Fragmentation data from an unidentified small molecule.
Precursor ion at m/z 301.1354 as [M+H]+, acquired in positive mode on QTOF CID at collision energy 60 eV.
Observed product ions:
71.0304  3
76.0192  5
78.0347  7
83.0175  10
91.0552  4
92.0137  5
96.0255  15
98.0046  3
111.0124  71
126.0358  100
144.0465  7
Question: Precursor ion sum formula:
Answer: C17H18FN2O2+
Question: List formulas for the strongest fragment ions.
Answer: 126.0358 C6H5FNO+; 111.0124 C5H2FNO+; 96.0255 C5H3FN+; 83.0175 C4H2FN+
Question: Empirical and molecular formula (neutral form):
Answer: C17H17FN2O2
Question: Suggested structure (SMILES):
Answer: COc1cnc(C(=O)N2CCC(c3ccccc3)C2)c(F)c1
